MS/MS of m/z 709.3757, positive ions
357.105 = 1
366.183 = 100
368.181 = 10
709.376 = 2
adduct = [2M+Na]+
formula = C16H29N3O3S
instrument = Bruker timsTOF Pro 2
collision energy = stepped 20/40/60 eV
ccs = 261.4
